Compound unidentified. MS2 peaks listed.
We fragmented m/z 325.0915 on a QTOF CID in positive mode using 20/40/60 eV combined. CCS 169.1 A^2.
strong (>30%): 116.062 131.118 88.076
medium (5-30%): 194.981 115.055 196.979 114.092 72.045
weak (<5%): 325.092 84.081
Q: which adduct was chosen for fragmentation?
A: [M+H]+
Q: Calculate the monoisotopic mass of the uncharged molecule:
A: 324.0837
Q: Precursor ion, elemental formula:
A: C15H22BrN2O+
Q: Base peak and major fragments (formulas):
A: 194.981 C9H8Br+, 131.118 C6H15N2O+, 116.062 C9H8+, 115.055 C9H7+, 114.092 C6H12NO+, 88.076 C4H10NO+, 72.045 C3H6NO+
Q: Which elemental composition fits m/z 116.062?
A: C9H8+
Q: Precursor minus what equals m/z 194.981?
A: C6H14N2O
Q: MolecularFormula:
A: C15H21BrN2O
Q: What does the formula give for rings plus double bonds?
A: 6
Q: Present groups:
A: amide, secondary amine, benzene ring, aryl bromide
Q: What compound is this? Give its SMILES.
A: O=C(CC(C)NC1CCc2c(Br)cccc21)N(C)C
